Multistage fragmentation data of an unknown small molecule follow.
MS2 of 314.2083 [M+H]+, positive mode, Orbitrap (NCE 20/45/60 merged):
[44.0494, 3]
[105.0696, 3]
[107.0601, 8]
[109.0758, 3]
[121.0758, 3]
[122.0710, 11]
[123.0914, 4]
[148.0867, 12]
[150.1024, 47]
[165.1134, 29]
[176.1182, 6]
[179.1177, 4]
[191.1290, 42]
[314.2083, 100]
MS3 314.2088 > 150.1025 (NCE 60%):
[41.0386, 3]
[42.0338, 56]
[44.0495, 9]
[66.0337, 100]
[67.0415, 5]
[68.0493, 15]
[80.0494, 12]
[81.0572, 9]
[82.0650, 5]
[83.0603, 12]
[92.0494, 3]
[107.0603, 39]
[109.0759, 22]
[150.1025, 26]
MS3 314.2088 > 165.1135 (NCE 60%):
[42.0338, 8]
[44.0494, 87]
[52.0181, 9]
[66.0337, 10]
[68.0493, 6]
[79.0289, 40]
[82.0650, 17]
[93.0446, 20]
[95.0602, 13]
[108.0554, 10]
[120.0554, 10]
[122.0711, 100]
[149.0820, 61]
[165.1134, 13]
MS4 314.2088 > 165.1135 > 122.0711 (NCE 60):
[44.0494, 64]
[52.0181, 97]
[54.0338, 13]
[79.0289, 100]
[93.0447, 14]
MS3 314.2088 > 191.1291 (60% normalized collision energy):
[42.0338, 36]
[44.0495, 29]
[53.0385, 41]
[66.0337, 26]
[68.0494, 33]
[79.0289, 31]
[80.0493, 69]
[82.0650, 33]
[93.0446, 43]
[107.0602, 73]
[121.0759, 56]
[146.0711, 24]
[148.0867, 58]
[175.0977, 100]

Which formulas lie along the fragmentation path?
C16H24N7+ -(C8H12N4)-> C8H12N3+
C16H24N7+ -(C8H11N3)-> C8H13N4+ -(C2H5N)-> C6H8N3+
C16H24N7+ -(C6H9N3)-> C10H15N4+
formula: C16H23N7
smiles: Cc1cc(N2CCN(c3ccc(N(C)C)nn3)CC2)nc(C)n1
name: 6-[4-(2,6-Dimethylpyrimidin-4-yl)piperazin-1-yl]-N,N-dimethylpyridazin-3-amine
